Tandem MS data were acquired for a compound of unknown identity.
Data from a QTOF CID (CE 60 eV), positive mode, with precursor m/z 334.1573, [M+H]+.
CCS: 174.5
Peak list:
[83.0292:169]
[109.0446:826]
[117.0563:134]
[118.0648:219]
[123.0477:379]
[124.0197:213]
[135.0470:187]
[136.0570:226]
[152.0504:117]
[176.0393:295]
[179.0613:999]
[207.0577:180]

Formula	C17H20FN3O3
Groups	amide; urea; benzene ring; piperidine; aryl fluoride
Smiles	C12CCOC1CCN(C(=O)c1cc(N3CCNC3=O)ccc1F)C2
